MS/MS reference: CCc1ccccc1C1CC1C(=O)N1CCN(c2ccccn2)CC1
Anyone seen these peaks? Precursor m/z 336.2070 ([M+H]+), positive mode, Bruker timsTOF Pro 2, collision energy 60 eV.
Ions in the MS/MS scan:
HIGH: 91.0551 115.0552 116.0628 117.0707 121.0769 127.0552 144.0579 | MID: 78.0344 105.0705 129.0704 130.0780 131.0504 | LOW: 77.0390 94.0669 103.0552 119.0611 140.0632 145.1024 147.0926 153.0708
Collision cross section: 180.6
